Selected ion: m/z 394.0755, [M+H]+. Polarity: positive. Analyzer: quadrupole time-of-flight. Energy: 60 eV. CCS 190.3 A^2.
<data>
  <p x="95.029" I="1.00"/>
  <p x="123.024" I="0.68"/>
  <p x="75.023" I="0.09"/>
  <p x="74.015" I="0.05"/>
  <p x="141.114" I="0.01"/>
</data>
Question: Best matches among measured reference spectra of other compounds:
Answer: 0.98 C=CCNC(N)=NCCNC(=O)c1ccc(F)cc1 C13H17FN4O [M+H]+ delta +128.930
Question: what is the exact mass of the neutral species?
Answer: 393.0680
Question: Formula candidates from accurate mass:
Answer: C21H13ClFN3O2 (+0.5 ppm), C11H11ClF3N9O2 (+1.5 ppm), C15H14F3NO8 (+2.7 ppm), C18H11N5O6 (-6.9 ppm); 184 CHNOPSFCl formulas within 10 ppm
Question: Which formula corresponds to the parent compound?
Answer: C21H13ClFN3O2
Question: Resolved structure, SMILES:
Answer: O=C(Nc1ccc(Cl)cc1-c1nc2ccccc2nc1O)c1ccccc1F
Question: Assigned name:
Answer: N-[4-chloro-2-(3-hydroxyquinoxalin-2-yl)phenyl]-2-fluorobenzamide
